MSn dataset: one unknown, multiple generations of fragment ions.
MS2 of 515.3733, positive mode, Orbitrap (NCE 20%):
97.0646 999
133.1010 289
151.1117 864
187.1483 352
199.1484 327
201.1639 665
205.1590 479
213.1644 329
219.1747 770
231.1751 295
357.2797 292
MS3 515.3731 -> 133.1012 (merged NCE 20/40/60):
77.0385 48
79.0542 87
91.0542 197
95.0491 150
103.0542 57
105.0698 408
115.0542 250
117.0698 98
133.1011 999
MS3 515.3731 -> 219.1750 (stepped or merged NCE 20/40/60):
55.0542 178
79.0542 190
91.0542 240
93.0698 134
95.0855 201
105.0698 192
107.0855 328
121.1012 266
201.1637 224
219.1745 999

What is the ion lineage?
C32H51O5+ -(C22H38O5)-> C10H13+
C32H51O5+ -(C17H28O4)-> C15H23O+
1. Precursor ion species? [M+H]+
2. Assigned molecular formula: C32H50O5
3. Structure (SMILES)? CC(=O)OC(CC(C)C1=C2CC(O)C3C4(C)CCC(=O)C(C)(C)C4CCC3(C)C2(C)CC1)C1OC1(C)C
4. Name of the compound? Alisol B 23-acetate
